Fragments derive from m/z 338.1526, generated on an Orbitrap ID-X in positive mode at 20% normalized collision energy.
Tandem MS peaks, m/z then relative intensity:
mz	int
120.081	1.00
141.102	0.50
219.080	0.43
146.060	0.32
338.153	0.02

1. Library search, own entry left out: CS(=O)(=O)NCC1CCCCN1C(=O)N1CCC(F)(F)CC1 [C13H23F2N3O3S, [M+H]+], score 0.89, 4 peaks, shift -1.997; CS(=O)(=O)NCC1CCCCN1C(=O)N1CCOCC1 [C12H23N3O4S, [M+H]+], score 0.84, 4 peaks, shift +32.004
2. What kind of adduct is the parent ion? [M+H]+
3. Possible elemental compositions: C17H16FN7 (+0.6 ppm), C13H21F2N3O5 (+1.2 ppm), C16H23N3O3S (-2.0 ppm), C17H24NO4P (+3.1 ppm), C24H19NO (-4.0 ppm); 23 CHNOPSFCl formulas within 5 ppm
4. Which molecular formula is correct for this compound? C16H23N3O3S
5. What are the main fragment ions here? 219.080 C8H15N2O3S+; 141.102 C7H13N2O+; 120.081 C8H10N+
6. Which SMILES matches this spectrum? CS(=O)(=O)NCC1CCCCN1C(=O)N1CCc2ccccc21
